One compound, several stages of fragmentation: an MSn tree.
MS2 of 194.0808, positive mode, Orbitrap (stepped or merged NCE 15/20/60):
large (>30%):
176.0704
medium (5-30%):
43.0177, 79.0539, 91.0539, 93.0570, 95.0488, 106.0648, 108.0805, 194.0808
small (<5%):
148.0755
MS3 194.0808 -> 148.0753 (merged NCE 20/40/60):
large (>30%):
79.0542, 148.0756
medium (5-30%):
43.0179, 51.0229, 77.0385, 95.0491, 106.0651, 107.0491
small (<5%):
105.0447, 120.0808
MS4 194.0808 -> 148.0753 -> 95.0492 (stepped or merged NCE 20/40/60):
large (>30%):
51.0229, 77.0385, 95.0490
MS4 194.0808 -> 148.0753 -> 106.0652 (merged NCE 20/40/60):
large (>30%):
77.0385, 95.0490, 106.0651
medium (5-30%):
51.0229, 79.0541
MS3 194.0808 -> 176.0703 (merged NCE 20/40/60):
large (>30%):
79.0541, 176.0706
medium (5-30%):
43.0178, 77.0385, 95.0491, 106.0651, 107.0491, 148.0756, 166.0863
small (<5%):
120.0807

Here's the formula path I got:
C10H12NO3+ -(CH2O2)-> C9H10NO+ -(C3H3N)-> C6H7O+
C10H12NO3+ -(CH2O2)-> C9H10NO+ -(C2H2O)-> C7H8N+
C10H12NO3+ -(H2O)-> C10H10NO2+
Adduct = [M+H]+
Formula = C10H11NO3
Smiles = CC(=O)Nc1cc(C(=O)O)ccc1C
Name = 3-acetamido-4-methylbenzoic acid
